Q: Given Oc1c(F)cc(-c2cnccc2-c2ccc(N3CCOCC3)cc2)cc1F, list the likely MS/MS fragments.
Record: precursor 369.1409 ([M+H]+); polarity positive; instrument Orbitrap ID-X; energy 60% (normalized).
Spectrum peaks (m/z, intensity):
{"Mz": [207.049, 245.064, 269.089, 282.072, 283.081, 284.089, 297.093, 298.092, 311.099, 323.099, 325.115, 369.141], "abundance": [4, 4, 4, 8, 12, 16, 17, 40, 28, 19, 19, 100], "assignment": ["C11H7F2NO+", "C17H8FN+", "C16H11F2N2+", "C17H10F2NO+", "C17H11F2NO+", "C17H12F2NO+", "", "C17H12F2N2O+", "C18H13F2N2O+", "C19H13F2N2O+", "C19H15F2N2O+", "C21H19F2N2O2+"]}
